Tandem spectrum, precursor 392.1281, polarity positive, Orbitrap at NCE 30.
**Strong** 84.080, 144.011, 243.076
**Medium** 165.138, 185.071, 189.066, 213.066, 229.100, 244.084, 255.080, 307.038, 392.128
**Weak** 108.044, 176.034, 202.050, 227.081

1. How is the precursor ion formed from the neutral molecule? [M+H]+
2. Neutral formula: C18H21N3O5S
3. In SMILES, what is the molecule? S(=O)(=O)(c1cc(C(=O)Nc2ccc3c(c2)OCO3)n(C)c1)N1CCCCC1
